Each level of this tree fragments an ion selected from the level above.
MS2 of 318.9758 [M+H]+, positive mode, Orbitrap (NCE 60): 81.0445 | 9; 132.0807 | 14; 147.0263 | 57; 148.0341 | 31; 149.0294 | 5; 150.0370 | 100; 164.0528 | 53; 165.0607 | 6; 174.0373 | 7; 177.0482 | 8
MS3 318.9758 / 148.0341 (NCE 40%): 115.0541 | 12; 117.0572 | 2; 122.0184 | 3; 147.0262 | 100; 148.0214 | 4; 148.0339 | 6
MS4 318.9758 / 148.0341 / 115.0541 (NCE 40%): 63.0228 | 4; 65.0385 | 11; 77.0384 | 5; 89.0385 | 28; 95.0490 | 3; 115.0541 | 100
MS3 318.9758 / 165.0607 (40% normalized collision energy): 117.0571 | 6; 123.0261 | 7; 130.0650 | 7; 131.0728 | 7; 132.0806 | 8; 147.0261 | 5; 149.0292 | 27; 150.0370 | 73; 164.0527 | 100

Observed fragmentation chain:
C10H12IN2S+, minus CH4IN2 gives C9H8S+, minus HS gives C9H7+
C10H12IN2S+, minus CHIN gives C9H11NS+
Question: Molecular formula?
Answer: C10H11IN2S
Question: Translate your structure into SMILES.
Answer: Cc1sc(C)c(C2C=CNC=N2)c1I
